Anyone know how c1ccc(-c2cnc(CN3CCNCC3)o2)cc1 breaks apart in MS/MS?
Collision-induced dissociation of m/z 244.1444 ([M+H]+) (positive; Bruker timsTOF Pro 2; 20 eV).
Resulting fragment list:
abundant, > 30 %: 99.092 [C5H11N2+]	158.061 [C10H8NO+]	244.145 [C14H18N3O+]
less abundant, 5–30 %: 103.055
low abundance, ≤ 5 %: 84.069 [C4H8N2+]
Ion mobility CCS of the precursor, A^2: 160.9
